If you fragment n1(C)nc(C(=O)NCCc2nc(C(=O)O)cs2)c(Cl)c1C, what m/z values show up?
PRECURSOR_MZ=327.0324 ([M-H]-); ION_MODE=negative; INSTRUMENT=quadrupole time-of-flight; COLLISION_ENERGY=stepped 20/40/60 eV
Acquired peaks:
#1 283.0427 100 [C11H12ClN4OS-]
#2 196.0289 95
#3 327.0334 8 [C12H12ClN4O3S-]
#4 172.0284 5 [C6H7ClN3O-]
#5 247.0662 5 [C11H11N4OS-]
#6 242.0171 5
#7 219.0354 2
